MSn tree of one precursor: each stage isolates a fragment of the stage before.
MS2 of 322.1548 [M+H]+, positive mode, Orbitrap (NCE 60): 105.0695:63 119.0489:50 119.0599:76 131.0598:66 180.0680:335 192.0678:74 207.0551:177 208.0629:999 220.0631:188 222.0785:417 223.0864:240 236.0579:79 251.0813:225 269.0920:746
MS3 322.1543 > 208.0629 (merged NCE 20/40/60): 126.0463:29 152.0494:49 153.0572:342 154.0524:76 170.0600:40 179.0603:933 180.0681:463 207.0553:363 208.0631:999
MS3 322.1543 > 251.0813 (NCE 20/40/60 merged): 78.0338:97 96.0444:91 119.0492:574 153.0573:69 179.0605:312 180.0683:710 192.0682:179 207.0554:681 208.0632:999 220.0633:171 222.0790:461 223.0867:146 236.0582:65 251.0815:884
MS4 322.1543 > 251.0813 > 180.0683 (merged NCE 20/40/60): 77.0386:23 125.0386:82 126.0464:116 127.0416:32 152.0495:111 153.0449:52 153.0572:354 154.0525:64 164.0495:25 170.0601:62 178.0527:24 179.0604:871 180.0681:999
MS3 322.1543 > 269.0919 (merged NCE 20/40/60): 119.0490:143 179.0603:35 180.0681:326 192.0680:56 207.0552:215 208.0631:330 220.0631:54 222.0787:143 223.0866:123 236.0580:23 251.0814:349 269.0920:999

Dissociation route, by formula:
C19H20N3O2+ -(C6H12NO)-> C13H8N2O+
C19H20N3O2+ -(C4H9N)-> C15H11N2O2+ -(C3H3O2)-> C12H8N2+
Q: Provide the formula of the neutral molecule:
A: C19H19N3O2
Q: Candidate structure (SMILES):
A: COc1ccc(-c2c(C(=O)N3CCCC3)nc3ccccn23)cc1
Q: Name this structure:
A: 1-[3-(4-METHOXYPHENYL)IMIDAZO[1,2-A]PYRIDINE-2-CARBONYL]PYRROLIDINE
